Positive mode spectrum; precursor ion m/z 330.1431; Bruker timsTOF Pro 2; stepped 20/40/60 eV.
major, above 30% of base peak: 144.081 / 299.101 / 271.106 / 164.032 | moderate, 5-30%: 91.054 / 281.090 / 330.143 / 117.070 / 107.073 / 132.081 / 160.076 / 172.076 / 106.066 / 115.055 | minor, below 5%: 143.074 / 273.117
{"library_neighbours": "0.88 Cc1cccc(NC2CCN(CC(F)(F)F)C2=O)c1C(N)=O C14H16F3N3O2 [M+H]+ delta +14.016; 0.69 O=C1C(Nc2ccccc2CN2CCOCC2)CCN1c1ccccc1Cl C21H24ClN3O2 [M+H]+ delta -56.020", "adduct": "[M+H]+", "neutral_mass": "329.1351", "formula": "C15H18F3N3O2", "precursor_ion": "C15H19F3N3O2+", "smiles": "CNC(=O)c1cc(C)ccc1NC1CCN(CC(F)(F)F)C1=O"}
